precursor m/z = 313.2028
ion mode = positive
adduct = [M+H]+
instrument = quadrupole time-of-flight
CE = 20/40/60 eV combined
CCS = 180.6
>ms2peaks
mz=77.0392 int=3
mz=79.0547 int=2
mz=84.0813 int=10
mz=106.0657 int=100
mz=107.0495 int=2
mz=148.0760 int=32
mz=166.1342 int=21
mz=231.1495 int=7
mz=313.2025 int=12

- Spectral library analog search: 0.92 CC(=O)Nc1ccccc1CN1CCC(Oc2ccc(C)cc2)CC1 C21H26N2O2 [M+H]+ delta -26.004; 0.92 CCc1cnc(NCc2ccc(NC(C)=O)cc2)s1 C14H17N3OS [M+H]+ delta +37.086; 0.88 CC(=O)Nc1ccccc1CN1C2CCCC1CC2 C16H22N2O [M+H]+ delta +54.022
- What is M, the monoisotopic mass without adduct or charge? 312.1950
- Suggest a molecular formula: C18H24N4O
- Can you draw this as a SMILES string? CC(=O)Nc1ccc(CN2CCCC(n3cc(C)cn3)C2)cc1
